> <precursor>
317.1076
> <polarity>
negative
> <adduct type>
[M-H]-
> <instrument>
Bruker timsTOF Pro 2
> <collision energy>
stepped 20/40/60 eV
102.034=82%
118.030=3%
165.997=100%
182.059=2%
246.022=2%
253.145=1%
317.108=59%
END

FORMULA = C15H18N4O2S
SMILES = CC(C)CCN(c1cn[nH]c1)S(=O)(=O)c1cccc(C#N)c1
